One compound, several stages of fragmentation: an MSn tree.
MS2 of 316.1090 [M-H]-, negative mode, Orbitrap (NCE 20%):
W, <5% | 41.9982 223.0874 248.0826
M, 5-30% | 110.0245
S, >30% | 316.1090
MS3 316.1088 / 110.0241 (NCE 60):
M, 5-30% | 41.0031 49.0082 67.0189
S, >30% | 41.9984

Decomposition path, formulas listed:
C19H14N3O2-, minus C14H10N2 gives C5H4NO2-
Based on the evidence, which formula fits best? C19H15N3O2
Structure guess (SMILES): O=C(NC(c1ccccc1)c1nc2ccccc2[nH]1)c1ccco1
